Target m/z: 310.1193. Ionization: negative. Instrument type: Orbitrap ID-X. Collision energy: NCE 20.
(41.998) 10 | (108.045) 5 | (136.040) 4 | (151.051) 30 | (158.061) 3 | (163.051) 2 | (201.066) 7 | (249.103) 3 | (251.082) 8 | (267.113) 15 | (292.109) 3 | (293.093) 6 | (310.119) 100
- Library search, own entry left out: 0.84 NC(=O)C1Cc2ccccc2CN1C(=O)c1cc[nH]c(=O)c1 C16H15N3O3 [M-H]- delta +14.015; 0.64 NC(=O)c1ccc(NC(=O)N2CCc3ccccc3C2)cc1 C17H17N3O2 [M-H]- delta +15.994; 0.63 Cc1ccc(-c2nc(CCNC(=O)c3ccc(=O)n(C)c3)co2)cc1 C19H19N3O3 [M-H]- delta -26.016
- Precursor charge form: [M-H]-
- Chemical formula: C17H17N3O3
- Structure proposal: Cc1cc(C(=O)N2Cc3ccccc3CC2C(N)=O)cc(=O)[nH]1
